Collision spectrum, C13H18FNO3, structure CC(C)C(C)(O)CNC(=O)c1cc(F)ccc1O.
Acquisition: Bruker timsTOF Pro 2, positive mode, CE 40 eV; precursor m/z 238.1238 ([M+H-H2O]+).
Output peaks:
+++ (above 30% of base peak): 139.020. ++ (5-30%): 83.029 / 111.024.
